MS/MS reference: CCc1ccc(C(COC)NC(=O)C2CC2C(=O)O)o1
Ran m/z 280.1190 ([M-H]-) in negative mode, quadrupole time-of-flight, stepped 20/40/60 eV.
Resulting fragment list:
high (>30%)	204.1033 280.1197 248.0930
mid (5-30%)	236.1295 95.0509 83.0508 136.0772 84.0467 119.0504 148.0768 108.0461
low (<5%)	221.1053 107.0507 163.0760
